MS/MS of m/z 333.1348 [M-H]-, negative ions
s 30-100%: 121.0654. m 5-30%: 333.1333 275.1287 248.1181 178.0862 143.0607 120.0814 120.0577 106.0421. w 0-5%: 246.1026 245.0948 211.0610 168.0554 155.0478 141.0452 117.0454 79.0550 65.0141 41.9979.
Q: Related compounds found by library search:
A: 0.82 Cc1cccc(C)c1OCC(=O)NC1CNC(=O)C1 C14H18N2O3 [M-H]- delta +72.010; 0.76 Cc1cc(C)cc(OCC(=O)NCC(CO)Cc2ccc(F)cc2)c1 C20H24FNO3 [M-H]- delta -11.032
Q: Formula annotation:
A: C19H18N4O2
Q: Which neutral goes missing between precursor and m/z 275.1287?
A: C2H2O2
Q: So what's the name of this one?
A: 2-(3,5-dimethylphenoxy)-N'-(2-quinoxalinylmethylene)acetohydrazide
Q: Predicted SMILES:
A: Cc1cc(C)cc(OCC(=O)NN=Cc2cnc3ccccc3n2)c1
Q: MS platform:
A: Orbitrap ID-X, MSn scans merged into one pseudo-MS2
Q: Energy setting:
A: NCE 20/30/40/60 merged
